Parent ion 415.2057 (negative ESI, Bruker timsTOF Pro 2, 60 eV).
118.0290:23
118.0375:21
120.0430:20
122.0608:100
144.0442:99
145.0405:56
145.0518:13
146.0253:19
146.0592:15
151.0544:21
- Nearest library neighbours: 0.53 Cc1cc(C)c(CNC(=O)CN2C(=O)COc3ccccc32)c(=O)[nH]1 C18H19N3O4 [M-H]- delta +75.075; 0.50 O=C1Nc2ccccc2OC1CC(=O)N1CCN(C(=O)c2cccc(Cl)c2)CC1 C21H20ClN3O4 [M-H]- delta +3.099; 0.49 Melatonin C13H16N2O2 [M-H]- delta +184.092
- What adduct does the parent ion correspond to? [M+HCOO]-
- what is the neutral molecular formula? C19H28F2N2O3
- Fragmentation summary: 146.0253 C8H4NO2-, 145.0405 C8H5N2O-, 144.0442 C9H6NO-, 122.0608 C7H8NO-, 118.0290 C7H4NO-
- Tentative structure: CC(C)(C)C1OCCC1CNC(=O)NCc1cccc(OCC(F)F)c1
